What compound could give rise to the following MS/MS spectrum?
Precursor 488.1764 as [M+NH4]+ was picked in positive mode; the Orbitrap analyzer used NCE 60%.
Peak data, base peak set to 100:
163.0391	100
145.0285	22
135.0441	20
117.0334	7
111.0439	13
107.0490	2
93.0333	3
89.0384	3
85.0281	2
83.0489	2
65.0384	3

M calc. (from [M+NH4]+): 488.1764 - 18.0338 = 470.1426 Da
Candidates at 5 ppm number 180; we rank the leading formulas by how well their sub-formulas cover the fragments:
C24H29Cl2FO4 -0.3 ppm, 100%
C21H26O12 +0.3 ppm, 100%
C16H23N8O7P -0.3 ppm, 100%
C17H23ClN8O6 -0.7 ppm, 100%
C15H19FN10O7 +0.8 ppm, 100%
Candidate C21H26O12 preferred (+0.3 ppm, RDBE 9); candidates such as C24H29Cl2FO4 achieve the same coverage only with more heteroatom kinds.
What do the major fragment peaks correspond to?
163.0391 C9H7O3+, loss of C12H23NO9; caffeoyl acylium
145.0285 C9H5O2+, loss of C12H25NO10
135.0441 C8H7O2+, loss of C13H23NO10
117.0334 C8H5O+, loss of C13H25NO11
111.0439 C6H7O2+, loss of C15H23NO10
89.0384 C7H5+, loss of C14H25NO12
Likely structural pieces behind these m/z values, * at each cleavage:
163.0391 *C(=O)C=Cc1ccc(O)c(O)c1
135.0441 *C=Cc1ccc(O)c(O)c1
111.0439 *c1ccc(O)c(O)c1
Correct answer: O=C(C=Cc1ccc(O)c(O)c1)OC1C(O)C=CC(OC2OC(CO)C(O)C(O)C2O)C1O with formula C21H26O12
